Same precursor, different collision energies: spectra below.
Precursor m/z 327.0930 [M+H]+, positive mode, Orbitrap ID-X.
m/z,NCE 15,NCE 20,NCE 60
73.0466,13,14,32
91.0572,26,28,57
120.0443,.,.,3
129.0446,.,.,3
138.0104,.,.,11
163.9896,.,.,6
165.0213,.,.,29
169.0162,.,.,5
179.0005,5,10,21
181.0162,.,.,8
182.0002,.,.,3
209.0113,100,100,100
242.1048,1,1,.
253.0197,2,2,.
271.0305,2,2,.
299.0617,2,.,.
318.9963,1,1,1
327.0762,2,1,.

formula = C14H19ClN2O3Si
smiles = C[Si](C)(C)CCOCn1ccc2c(Cl)c(C(=O)O)cnc21
